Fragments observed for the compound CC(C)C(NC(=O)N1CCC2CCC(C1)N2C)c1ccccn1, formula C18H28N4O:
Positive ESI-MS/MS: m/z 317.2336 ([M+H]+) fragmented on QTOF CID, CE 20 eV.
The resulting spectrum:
strong (>30%): 141.1391 [C8H17N2+] 177.1031 [C10H13N2O+]
medium (5-30%): 134.0967 [C9H12N+] 167.1182 [C9H15N2O+] 317.2339 [C18H29N4O+]
CCS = 176.5
